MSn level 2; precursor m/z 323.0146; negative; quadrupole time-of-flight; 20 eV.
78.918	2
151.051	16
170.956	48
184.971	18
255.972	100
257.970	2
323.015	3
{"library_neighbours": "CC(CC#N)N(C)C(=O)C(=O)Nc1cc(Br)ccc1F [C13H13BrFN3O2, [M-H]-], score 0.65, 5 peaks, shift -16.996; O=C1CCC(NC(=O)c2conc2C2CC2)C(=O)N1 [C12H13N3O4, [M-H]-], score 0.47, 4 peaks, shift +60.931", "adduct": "[M-H]-", "formula": "C12H13BrN4O2", "fragments": "255.972 C8H7BrN3O2-, 184.971 C6H6BrN2-, 170.956 C5H4BrN2-", "rdbe": "8", "groups": "amide, nitrile, pyridine, aryl bromide", "smiles": "CC(CC#N)N(C)C(=O)C(=O)Nc1cncc(Br)c1"}
